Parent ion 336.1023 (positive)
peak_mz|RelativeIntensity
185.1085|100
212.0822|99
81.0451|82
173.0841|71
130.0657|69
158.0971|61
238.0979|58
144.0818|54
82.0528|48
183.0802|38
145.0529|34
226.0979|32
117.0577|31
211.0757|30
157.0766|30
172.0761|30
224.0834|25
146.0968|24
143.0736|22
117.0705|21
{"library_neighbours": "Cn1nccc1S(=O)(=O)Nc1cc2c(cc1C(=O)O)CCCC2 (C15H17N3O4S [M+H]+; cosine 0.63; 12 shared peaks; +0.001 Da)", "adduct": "[M+H]+", "formula": "C15H17N3O4S", "fragments": "173.0841 C11H11NO+; 158.0971 C11H12N+; 145.0529 C9H7NO+; 144.0818 C10H10N+; 130.0657 C9H8N+; 117.0577 C8H7N+; 82.0528 C4H6N2+; 81.0451 C4H5N2+", "smiles": "O=C(O)c1cc2c(cc1NS(=O)(=O)c1cn(C)cn1)CCCC2", "instrument": "Bruker timsTOF Pro 2", "collision_energy": "60 eV", "ccs": "176.4"}
